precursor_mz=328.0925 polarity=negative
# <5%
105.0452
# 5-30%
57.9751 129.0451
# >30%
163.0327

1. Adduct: [M-H]-
2. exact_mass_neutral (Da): 329.0998
3. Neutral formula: C17H16FN3OS
4. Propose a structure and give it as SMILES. Cc1cc(C)c(C#N)c(SCCC(=O)Nc2ccc(F)cc2)n1
5. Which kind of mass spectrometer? Orbitrap ID-X
6. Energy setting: NCE 60
